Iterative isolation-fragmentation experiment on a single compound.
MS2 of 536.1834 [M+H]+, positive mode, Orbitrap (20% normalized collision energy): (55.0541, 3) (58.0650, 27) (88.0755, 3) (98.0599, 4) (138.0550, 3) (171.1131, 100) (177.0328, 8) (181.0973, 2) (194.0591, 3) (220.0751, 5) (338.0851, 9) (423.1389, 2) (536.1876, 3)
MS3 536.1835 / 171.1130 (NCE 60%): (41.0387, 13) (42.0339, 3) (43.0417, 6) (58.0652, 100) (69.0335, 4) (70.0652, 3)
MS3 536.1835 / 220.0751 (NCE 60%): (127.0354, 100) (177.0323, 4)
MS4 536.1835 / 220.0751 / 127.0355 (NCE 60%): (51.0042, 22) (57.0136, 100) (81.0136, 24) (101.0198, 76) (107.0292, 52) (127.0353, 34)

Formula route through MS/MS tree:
C23H30F4N3O5S+, minus C15H15F4NO3S gives C8H15N2O2+
Q: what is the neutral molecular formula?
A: C23H29F4N3O5S
Q: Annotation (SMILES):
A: CCC(NC(=O)C(CS(=O)(=O)CC1CC1)NC(c1ccc(F)cc1)C(F)(F)F)C(=O)C(=O)NC1CC1
